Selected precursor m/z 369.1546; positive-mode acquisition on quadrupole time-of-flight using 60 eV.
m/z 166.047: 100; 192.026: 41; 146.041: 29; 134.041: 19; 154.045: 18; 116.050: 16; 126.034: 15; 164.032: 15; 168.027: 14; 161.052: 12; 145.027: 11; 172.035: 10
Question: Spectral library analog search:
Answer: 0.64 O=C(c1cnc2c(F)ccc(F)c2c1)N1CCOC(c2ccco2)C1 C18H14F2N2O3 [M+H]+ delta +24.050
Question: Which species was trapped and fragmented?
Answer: [M+H]+
Question: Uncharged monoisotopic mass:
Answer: 368.1460
Question: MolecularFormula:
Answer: C17H19F3N4O2
Question: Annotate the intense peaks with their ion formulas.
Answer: 145.027 C7H4F3+
Question: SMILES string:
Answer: CCC1(NC(=O)c2cn(-c3ccccc3C(F)(F)F)nn2)CCOCC1
